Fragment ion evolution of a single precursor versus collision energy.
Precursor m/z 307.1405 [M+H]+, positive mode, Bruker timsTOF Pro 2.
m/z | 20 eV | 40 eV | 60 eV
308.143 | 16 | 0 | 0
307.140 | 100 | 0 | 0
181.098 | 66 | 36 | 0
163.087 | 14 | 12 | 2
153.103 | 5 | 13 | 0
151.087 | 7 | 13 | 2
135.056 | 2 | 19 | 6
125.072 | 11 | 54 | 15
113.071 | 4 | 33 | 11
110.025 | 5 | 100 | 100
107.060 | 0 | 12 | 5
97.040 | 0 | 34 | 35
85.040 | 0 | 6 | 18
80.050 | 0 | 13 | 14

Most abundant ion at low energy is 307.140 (C14H19N4O4+); at high energy it is 110.025 (C5H4NO2+).
1. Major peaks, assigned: 181.098 C9H13N2O2+; 163.087 C9H11N2O+; 153.103 C8H13N2O+; 151.087 C8H11N2O+; 135.056 C7H7N2O+; 125.072 C6H9N2O+; 113.071 C5H9N2O+; 110.025 C5H4NO2+
2. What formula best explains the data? C14H18N4O4
3. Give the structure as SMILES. CCn1cc(OC2COCC2NC(=O)c2nocc2C)cn1
